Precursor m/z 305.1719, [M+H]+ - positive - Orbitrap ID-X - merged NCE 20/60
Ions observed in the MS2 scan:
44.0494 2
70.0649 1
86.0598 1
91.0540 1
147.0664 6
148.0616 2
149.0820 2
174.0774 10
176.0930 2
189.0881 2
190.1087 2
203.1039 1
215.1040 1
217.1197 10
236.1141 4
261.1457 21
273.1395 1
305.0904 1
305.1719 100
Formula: C14H20N6O2
Smiles: O1CCN(c2nc(N3CCOCC3)nc3c2cnn3C)CC1
